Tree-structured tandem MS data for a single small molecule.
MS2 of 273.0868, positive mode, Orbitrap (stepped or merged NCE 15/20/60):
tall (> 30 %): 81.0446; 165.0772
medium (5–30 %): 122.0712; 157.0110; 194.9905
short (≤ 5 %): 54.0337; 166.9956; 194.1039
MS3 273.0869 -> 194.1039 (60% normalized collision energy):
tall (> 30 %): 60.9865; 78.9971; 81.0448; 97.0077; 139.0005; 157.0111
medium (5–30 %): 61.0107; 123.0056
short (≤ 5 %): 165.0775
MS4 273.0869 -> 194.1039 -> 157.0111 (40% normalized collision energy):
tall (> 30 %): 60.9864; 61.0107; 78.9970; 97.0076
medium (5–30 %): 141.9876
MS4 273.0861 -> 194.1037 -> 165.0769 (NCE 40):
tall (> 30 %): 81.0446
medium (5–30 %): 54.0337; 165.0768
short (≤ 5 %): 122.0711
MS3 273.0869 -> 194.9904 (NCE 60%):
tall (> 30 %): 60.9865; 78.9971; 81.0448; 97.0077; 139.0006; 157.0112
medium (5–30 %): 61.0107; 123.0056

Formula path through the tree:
C9H14ClN6O2+ -(CH2ClNO)-> C8H12N5O+ -(CH3N)-> C7H9N4O+
- Give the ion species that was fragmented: [M+H]+
- What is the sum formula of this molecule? C9H13ClN6O2
- What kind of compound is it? Pyrimidines and pyrimidine derivatives
- Compound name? Nimustine
- Propose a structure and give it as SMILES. Cc1ncc(CNC(=O)N(CCCl)N=O)c(N)n1
